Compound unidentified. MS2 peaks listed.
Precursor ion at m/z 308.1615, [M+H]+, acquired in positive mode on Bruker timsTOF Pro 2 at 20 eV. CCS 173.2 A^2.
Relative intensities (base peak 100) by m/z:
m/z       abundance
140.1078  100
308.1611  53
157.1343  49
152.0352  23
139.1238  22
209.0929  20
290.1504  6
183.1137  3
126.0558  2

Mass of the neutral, [M+H]+ basis: 308.1615 - 1.0073 = 307.1542 Da
23 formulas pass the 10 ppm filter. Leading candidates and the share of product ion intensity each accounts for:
C15H21N3O4 +3.3 ppm, 100%
C13H23F2N3OS +4.0 ppm, 98%
C10H22ClN7O2 +6.1 ppm, 100%
Candidate C15H21N3O4 preferred (+3.3 ppm, RDBE 7); candidates such as C10H22ClN7O2 achieve the same coverage only with more heteroatom kinds.
Candidate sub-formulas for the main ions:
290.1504 C15H20N3O3+, loss of water (H2O)
209.0929 C10H13N2O3+, loss of C5H9NO
183.1137 C9H15N2O2+, loss of C6H7NO2
157.1343 C8H17N2O+, loss of C7H5NO3
152.0352 C7H6NO3+, loss of C8H16N2O
140.1078 C8H14NO+, loss of C7H8N2O3
139.1238 C8H15N2+, loss of C7H7NO4
Fragmentation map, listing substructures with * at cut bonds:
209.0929 *C(C)CNC(=O)c1c[nH]c(=O)cc1OC
183.1137 *C(=O)NCC(C)N1CCCCC1=O
157.1343 *NCC(C)N1CCCCC1=O
152.0352 *C(=O)c1c[nH]c(=O)cc1OC
Final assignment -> 4-methoxy-6-oxo-N-[2-(2-oxopiperidin-1-yl)propyl]-1,6-dihydropyridine-3-carboxamide, C15H21N3O4, COc1cc(=O)[nH]cc1C(=O)NCC(C)N1CCCCC1=O
